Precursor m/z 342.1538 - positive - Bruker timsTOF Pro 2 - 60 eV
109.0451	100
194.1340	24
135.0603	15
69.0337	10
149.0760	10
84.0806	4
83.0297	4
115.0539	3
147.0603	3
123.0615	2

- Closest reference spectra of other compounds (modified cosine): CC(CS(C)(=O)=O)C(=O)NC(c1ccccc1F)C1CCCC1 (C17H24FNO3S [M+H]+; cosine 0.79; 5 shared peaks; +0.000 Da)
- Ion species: [M+H]+
- MolecularFormula: C17H24FNO3S
- Annotate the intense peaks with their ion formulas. 194.1340 C12H17FN+; 149.0760 C10H10F+; 135.0603 C9H8F+; 109.0451 C7H6F+; 69.0337 C4H5O+
- Any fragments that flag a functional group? 109.0451 = fluorobenzyl, 84.0806 = tetrahydropyridinium (piperidine type)
- Functional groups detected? amide, sulfone, benzene ring, piperidine, aryl fluoride
- Annotated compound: 1-{4-[(4-fluorophenyl)methyl]piperidin-1-yl}-3-methanesulfonyl-2-methylpropan-1-one
- Any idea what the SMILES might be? CC(CS(C)(=O)=O)C(=O)N1CCC(Cc2ccc(F)cc2)CC1
